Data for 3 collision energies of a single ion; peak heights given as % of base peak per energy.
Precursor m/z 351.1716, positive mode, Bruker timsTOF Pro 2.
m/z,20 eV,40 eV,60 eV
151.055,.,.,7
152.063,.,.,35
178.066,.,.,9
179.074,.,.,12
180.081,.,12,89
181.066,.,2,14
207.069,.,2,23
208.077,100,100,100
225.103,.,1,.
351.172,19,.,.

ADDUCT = [M+H]+
FRAGMENTS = 208.077 C14H10NO+; 207.069 C14H9NO+; 180.081 C13H10N+; 179.074 C13H9N+
FORMULA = C21H22N2O3
SMILES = CCOC1CC(C(=O)NC(c2cccnc2)c2cc3ccccc3o2)C1
